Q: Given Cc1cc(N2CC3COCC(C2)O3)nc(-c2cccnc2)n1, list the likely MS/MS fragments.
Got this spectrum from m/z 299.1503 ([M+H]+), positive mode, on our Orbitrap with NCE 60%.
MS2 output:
DOMINANT (over 30%): 299.1507 96.0806 172.0870 199.0979
INTERMEDIATE (5 to 30%): 70.0650 42.0338 225.1138 137.1074
